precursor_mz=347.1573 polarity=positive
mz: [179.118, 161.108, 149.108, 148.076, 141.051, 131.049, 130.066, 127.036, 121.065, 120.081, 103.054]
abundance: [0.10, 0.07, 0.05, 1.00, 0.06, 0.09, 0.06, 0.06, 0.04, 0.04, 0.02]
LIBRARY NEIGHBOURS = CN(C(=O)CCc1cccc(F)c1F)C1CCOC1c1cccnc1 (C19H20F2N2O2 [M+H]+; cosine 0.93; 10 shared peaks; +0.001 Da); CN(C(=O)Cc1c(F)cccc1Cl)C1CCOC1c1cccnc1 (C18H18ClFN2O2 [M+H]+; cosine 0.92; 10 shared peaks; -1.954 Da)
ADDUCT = [M+H]+
NEUTRAL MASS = 346.1493
FORMULA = C19H20F2N2O2
SMILES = CN(C(=O)CCc1ccc(F)cc1F)C1CCOC1c1cccnc1
NAME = 3-(2,4-difluorophenyl)-N-methyl-N-[(2R,3S)-2-(pyridin-3-yl)oxolan-3-yl]propanamide
INSTRUMENT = Bruker timsTOF Pro 2
COLLISION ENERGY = 40 eV
CCS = 172.6
